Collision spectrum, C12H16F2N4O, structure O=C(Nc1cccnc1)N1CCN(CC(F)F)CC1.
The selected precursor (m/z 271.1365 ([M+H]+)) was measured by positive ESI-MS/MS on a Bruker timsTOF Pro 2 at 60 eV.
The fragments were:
strong (>30%): 121.040
medium (5-30%): 78.035 93.046 94.029
weak (<5%): 66.035 79.042 88.056 108.062
CCS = 167.6
